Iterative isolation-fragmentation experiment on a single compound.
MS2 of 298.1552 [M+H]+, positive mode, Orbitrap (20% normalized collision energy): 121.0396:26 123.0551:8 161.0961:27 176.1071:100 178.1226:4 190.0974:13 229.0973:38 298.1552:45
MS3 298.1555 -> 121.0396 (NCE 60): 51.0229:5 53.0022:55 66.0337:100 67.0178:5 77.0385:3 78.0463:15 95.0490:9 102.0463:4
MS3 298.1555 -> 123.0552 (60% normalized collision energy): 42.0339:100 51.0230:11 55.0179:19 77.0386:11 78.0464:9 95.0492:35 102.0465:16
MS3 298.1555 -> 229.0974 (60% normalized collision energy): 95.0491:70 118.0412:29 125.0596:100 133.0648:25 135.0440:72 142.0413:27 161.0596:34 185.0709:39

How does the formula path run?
C17H20N3O2+ -(C11H15NO)-> C6H5N2O+
C17H20N3O2+ -(C11H13NO)-> C6H7N2O+
1. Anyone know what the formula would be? C17H19N3O2
2. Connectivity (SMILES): COc1ccc(C2CCCN2C(=O)c2cncnc2C)cc1
